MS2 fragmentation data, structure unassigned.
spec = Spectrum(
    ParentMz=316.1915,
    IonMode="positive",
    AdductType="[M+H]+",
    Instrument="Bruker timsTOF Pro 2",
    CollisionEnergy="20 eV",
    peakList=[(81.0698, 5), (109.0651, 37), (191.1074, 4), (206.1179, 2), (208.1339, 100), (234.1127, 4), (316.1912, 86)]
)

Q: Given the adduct [M+H]+, what is the neutral mass? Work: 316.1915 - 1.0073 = 315.1842 Da.
With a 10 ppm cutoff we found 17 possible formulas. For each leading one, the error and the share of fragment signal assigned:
C12H25N7OS +0.3 ppm, 96%
C19H25NO3 +2.5 ppm, 100%
C14H26ClN5O +5.2 ppm, 100%
C13H26N5O2P +5.7 ppm, 100%
C12H22FN7O2 +7.4 ppm, 98%
Tie-break: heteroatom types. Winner C19H25NO3 (+2.5 ppm, RDBE 8); runner-up C14H26ClN5O needs more element kinds.
Fragment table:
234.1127 C13H16NO3+, loss of C6H10
208.1339 C12H18NO2+, loss of C7H8O
191.1074 C12H15O2+, loss of C7H11NO
109.0651 C7H9O+, loss of C12H17NO2
81.0698 C6H9+, loss of C13H17NO3
Confirmed: C1CCC2C1C2C(=O)N1CCC(c2cc(OC)cc(OC)c2)C1 (C19H25NO3).
